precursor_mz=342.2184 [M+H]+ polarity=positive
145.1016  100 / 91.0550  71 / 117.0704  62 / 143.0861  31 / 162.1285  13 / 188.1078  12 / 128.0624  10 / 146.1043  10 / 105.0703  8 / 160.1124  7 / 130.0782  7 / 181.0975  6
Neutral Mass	341.2103
Formula	C20H27N3O2
Diagnostic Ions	91.0550 = benzyl/tropylium
Smiles	O=C(NCC1CC(=O)N(C2CC2)C1)N1CCC(Cc2ccccc2)C1
Instrument	Bruker timsTOF Pro 2
Collision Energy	40 eV
Ccs	184.2
